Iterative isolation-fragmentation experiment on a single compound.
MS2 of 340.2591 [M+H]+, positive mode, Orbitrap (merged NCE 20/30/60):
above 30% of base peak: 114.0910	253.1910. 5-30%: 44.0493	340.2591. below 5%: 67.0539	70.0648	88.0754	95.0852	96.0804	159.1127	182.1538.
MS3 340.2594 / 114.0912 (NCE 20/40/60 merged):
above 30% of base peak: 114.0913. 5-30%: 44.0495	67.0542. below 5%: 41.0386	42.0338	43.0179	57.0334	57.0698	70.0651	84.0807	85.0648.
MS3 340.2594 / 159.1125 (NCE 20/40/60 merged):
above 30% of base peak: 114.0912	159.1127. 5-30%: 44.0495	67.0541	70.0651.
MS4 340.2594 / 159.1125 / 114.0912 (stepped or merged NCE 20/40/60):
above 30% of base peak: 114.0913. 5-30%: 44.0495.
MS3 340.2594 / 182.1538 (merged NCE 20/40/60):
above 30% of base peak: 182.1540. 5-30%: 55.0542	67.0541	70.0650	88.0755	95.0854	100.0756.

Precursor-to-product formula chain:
C18H34N3O3+, minus C12H22N2O2 gives C6H12NO+
C18H34N3O3+, minus C11H19NO gives C7H15N2O2+, minus CH3NO gives C6H12NO+
C18H34N3O3+, minus C7H14N2O2 gives C11H20NO+
formula: C18H33N3O3
smiles: O=C(CN1CCCC1CO)NCC1(N2CCOCC2)CCCCC1
